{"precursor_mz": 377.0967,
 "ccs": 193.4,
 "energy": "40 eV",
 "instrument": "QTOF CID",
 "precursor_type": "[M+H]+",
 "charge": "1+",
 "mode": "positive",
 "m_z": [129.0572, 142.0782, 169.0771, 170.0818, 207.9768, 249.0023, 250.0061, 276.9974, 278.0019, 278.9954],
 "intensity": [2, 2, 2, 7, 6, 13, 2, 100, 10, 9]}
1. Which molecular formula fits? C17H21BrN4O
2. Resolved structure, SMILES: NCC1CCN(C(=O)c2ccc(-n3nc(C)c(Br)c3C)cc2)C1
